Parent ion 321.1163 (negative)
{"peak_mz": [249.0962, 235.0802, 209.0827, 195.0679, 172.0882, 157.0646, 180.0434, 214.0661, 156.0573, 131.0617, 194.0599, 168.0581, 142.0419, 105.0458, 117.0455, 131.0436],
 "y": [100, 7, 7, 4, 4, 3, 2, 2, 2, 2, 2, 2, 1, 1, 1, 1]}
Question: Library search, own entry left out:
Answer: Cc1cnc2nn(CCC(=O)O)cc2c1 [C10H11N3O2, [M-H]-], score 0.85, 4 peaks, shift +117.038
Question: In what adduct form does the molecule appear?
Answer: [M-H]-
Question: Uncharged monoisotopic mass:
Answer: 322.1241
Question: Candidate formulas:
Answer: C15H16F2N4O2 (-1.7 ppm), C12H22F4O3S (+3.1 ppm), C15H25ClFO2P (-9.0 ppm); 51 CHNOPSFCl formulas within 10 ppm
Question: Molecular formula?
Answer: C15H16F2N4O2
Question: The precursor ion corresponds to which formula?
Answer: C15H15F2N4O2-
Question: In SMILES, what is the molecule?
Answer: CC(C)c1nc(C=Cc2cn(C)nc2C(F)F)ncc1C(=O)O
Question: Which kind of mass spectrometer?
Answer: Bruker timsTOF Pro 2
Question: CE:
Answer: 40 eV
Question: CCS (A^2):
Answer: 187.4
